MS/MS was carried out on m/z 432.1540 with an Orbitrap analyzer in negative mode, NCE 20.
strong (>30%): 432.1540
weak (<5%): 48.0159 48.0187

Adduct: [M-H]-
Neutral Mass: 433.1613
Formula: C22H22F3N3O3
